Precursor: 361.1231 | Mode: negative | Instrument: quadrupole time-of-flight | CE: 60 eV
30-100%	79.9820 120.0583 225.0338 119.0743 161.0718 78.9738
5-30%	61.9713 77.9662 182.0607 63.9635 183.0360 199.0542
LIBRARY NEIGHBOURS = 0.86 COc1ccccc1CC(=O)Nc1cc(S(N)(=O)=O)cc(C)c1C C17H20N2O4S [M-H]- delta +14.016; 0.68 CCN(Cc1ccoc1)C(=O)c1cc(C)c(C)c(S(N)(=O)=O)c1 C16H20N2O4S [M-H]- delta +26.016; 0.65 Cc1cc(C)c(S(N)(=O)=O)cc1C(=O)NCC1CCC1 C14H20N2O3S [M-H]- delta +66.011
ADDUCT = [M-H]-
NEUTRAL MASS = 362.1300
CANDIDATE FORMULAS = C18H22N2O4S (+1.0 ppm), C11H16F6N6O (+3.9 ppm), C17H27ClO4S (-4.1 ppm); 102 CHNOPSFCl formulas within 10 ppm
FORMULA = C18H22N2O4S
SMILES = COc1ccc(C)cc1CC(=O)Nc1cc(S(N)(=O)=O)cc(C)c1C
NAME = N-(2,3-dimethyl-5-sulfamoylphenyl)-2-(2-methoxy-5-methylphenyl)acetamide
